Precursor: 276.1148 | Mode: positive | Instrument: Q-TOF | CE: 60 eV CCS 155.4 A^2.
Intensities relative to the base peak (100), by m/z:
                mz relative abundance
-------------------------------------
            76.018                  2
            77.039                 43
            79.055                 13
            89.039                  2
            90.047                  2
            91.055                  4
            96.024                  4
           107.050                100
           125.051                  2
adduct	[M+H]+
formula	C14H14FN3O2
smiles	NC(=O)COc1cccc(CNc2ncccc2F)c1
